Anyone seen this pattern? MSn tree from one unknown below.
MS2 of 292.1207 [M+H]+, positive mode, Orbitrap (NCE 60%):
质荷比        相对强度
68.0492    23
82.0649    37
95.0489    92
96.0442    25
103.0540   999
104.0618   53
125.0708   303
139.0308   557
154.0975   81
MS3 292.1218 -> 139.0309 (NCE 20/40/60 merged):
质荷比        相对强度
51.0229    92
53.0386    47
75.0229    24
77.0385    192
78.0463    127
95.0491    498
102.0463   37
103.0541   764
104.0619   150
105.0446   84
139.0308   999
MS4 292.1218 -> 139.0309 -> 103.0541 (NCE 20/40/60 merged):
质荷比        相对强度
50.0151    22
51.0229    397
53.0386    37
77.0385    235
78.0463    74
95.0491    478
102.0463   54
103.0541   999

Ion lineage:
C15H19ClN3O+ -(C7H11N3O)-> C8H8Cl+ -(ClH)-> C8H7+
FORMULA	C15H18ClN3O
SMILES	CC(c1ccc(Cl)cc1)N1CCc2c(n(C)[nH]c2=O)C1
